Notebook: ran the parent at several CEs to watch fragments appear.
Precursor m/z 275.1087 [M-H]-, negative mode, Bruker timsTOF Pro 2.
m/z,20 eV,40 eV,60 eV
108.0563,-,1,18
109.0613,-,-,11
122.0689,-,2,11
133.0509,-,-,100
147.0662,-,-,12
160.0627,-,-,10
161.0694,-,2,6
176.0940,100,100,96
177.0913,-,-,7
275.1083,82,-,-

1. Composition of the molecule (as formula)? C12H16N6S
2. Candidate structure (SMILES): n1sc(NCc2nnc(C3CC3)n2C)nc1C1CC1
